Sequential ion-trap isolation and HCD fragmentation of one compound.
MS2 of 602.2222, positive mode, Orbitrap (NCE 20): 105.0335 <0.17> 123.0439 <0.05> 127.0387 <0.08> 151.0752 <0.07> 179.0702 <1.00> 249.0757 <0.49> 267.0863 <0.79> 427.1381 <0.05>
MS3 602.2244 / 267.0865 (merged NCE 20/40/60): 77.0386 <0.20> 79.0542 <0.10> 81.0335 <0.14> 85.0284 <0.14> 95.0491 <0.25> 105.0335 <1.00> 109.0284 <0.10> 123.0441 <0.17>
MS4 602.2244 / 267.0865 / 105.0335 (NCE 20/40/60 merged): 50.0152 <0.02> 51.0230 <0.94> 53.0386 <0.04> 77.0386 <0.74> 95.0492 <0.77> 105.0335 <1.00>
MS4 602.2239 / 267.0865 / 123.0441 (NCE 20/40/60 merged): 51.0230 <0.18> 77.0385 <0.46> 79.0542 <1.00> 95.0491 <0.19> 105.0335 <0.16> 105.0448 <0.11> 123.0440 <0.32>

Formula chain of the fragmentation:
C30H36NO12+, minus C17H21NO6 gives C13H15O6+, minus C6H10O5 gives C7H5O+
C30H36NO12+, minus C17H21NO6 gives C13H15O6+, minus C6H8O4 gives C7H7O2+
ADDUCT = [M+NH4]+
FORMULA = C30H32O12
NP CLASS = Terpenoids; Monoterpenoids
NAME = Benzoylpaeoniflorin
SMILES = C(OC(=O)c1ccccc1)C1OC(OC23CC4C5(O)CC2(C)OC(O5)C43COC(=O)c2ccccc2)C(O)C(O)C1O
MAIN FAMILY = Paeoniaceae
